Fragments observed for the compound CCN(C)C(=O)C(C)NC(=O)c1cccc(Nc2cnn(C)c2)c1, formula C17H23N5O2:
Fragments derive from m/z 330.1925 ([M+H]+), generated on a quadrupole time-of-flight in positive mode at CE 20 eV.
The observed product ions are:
**Dominant (30-100%)** 200.0833 / 271.1173 [C14H15N4O2+]
**Intermediate (5-30%)** 243.1268 / 243.1299 / 285.1333 [C15H17N4O2+]
